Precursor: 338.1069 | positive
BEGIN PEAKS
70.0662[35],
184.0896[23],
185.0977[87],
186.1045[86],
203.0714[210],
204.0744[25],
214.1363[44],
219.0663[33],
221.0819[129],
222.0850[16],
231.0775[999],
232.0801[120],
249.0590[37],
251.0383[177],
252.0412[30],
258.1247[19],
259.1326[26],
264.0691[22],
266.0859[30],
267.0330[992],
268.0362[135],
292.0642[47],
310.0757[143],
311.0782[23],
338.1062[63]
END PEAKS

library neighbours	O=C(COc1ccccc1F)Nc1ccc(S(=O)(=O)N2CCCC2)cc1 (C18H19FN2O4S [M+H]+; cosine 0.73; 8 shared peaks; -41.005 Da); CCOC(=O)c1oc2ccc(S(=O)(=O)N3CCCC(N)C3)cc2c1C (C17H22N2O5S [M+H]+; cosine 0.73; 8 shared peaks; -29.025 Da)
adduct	[M+H]+
neutral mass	337.0984
formula	C16H19NO5S
fragments	310.0757 C14H16NO5S+, 292.0642 C14H14NO4S+, 267.0330 C12H11O5S+, 251.0383 C12H11O4S+, 203.0714 C12H11O3+
neutral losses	C2H4 (ethylene) to 310.0757, C2H6O (ethanol) to 292.0642
smiles	CCOC(=O)c1oc2ccc(S(=O)(=O)NC3(C)CC3)cc2c1C
instrument	Bruker timsTOF Pro 2
collision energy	20 eV
ccs	183.4
